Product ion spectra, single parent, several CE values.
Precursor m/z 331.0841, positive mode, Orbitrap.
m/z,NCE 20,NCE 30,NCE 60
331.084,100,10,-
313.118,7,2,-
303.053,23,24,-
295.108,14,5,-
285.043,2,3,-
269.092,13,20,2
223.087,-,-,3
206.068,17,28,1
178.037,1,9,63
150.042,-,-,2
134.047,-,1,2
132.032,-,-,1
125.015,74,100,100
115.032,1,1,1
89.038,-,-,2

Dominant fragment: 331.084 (C17H16ClN2O3+) at low energy, 125.015 (C7H6Cl+) at high energy.
adduct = [M+H]+
formula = C17H15ClN2O3
smiles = CCOC(=O)c1cn2cccc(OCc3ccc(Cl)cc3)c2n1
